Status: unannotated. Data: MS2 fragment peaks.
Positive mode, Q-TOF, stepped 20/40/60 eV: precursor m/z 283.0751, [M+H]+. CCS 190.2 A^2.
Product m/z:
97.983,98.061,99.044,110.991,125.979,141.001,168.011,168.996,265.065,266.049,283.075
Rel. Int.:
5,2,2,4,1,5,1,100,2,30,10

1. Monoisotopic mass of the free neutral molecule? 282.0674
2. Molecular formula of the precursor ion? C12H15N2O4S+
3. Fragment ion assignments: 266.049 C12H12NO4S+; 168.996 C7H5O3S+; 141.001 C6H5O2S+
4. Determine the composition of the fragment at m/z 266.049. C12H12NO4S+
5. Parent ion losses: H3N (ammonia) to 266.049
6. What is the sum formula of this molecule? C12H14N2O4S
7. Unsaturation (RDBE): 7
8. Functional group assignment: ester, amide, lactam, methoxy, thiophene
9. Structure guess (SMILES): COC(=O)c1ccc(C(=O)NC2CCC(=O)NC2)s1
10. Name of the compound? methyl 5-[(6-oxopiperidin-3-yl)carbamoyl]thiophene-2-carboxylate
